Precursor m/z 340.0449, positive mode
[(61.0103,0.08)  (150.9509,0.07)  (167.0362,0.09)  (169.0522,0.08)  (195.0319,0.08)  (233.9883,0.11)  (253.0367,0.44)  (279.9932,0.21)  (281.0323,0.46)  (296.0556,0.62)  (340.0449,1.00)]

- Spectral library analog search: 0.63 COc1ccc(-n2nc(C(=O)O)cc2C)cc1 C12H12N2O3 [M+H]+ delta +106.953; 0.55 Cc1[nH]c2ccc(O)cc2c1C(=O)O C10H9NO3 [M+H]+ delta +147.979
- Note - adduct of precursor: [M+H-H2O]+
- Mass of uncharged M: 357.0485
- Which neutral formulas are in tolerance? C10H12Cl2F3N7 (-0.4 ppm), C17H11NO8 (-0.8 ppm), C13H16ClN5OS2 (-0.8 ppm), C12H12ClN5O6 (+1.6 ppm), C15H17Cl2N3OS (+3.5 ppm); 65 CHNOPSFCl formulas within 5 ppm
- Which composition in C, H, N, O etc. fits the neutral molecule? C17H11NO8
- Write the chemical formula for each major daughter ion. 296.0556 C16H10NO5+, 281.0323 C15H7NO5+, 253.0367 C14H7NO4+
- What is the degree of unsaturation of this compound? 13
- What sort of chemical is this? Phenanthrenes and derivatives
- Pathway/superclass/class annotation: Alkaloids > Tyrosine alkaloids > Aporphine alkaloids
- Can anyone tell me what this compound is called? Aristolochic acid d
- SMILES: COc1cc(O)cc2c1cc([N+](=O)[O-])c1c(C(=O)O)cc3c(c12)OCO3
- Most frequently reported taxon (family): Aristolochiaceae
- Instrument: Orbitrap ID-X
- Which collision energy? stepped or merged NCE 20/30/60
